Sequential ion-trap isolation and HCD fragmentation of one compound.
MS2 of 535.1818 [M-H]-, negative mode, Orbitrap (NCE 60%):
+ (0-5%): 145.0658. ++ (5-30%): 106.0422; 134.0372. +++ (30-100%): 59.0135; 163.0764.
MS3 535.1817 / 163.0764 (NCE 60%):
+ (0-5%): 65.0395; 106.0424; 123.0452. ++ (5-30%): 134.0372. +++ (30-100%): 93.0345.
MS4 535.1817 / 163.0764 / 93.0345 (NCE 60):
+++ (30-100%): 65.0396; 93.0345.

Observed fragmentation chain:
C26H31O12-, minus C16H20O10 gives C10H11O2-, minus C4H6O gives C6H5O-
1. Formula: C26H32O12
2. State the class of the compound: Organooxygen compounds / Carbohydrates and carbohydrate conjugates
3. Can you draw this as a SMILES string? CC(=O)OC(C)C(O)(Cc1ccc(O)cc1)C(=O)OCc1ccc(OC2OC(CO)C(O)C(O)C2O)cc1
